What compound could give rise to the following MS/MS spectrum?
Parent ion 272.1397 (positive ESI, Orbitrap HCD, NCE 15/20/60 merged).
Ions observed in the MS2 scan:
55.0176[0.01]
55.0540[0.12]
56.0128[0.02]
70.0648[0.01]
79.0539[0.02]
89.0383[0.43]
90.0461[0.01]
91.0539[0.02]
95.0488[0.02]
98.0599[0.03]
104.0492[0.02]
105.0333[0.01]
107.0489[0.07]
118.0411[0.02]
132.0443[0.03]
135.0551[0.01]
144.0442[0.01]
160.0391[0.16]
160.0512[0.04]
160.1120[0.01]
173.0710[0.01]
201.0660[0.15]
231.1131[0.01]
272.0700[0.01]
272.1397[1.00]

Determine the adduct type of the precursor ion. [M+H]+
Monoisotopic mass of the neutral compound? 271.1321
Q: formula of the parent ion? C15H18N3O2+
Fragment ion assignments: 201.0660 C11H9N2O2+, 132.0443 C8H6NO+, 107.0489 C7H7O+, 89.0383 C7H5+, 55.0540 C4H7+
m/z 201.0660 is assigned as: C11H9N2O2+
Annotated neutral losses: C4H9N (pyrrolidine) to 201.0660
Formula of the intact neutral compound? C15H17N3O2
Ring/double-bond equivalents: 9
Functional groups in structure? amide; benzene ring; pyrrolidine
Resolved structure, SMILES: c1cc(C(=O)N2CCCC2)ccc1Cc1nnc(C)o1
